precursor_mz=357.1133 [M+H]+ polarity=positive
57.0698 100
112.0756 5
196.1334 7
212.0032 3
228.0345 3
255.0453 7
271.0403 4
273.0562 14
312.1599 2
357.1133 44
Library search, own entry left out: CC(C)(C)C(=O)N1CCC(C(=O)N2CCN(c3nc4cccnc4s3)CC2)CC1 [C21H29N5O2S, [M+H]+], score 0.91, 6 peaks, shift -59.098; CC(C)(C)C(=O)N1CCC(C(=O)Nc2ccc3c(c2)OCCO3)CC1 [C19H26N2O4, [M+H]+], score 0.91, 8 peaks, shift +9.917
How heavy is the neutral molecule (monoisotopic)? 356.1058
Give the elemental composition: C17H22Cl2N2O2
Identify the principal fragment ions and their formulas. 273.0562 C12H15Cl2N2O+; 271.0403 C12H13Cl2N2O+; 255.0453 C12H13Cl2N2+; 228.0345 C11H12Cl2N+; 196.1334 C11H18NO2+; 112.0756 C6H10NO+; 57.0698 C4H9+
Structurally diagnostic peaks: 57.0698 = butyl cation
What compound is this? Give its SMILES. CC(C)(C)C(=O)N1CCC(C(=O)Nc2ccc(Cl)c(Cl)c2)CC1
MS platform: Orbitrap ID-X
CE: 20% (normalized)
